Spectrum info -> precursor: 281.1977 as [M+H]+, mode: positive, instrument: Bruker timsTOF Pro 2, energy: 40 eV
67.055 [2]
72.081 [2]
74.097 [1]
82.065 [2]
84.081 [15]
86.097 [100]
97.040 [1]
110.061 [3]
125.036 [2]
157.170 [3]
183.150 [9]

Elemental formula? C14H24N4O2. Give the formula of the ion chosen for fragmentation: C14H25N4O2+. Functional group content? tertiary amine; urea; pyrrolidine. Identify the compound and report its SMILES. CCN(CC)CC1CCN(C(=O)Nc2conc2C)C1.
